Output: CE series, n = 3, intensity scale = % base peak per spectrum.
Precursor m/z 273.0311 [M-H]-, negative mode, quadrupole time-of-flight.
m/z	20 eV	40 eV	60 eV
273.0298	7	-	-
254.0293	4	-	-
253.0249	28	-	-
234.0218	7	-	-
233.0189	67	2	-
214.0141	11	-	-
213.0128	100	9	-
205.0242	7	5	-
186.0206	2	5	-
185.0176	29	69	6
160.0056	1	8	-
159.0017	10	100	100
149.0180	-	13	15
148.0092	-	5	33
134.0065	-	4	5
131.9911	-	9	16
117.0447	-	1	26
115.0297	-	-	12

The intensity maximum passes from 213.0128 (C11H5N2OS-) at low energy to 159.0017 (C8H3N2S-) at high energy.
What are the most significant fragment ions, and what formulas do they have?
253.0249 C11H7F2N2OS-; 233.0189 C11H6FN2OS-; 213.0128 C11H5N2OS-; 185.0176 C10H5N2S-; 159.0017 C8H3N2S-; 149.0180 C7H5N2S-; 148.0092 C7H4N2S-; 131.9911 C7H2NS-
Molecular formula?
C11H9F3N2OS
Proposed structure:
O=C(CCC(F)(F)F)Nc1ccc2sncc2c1
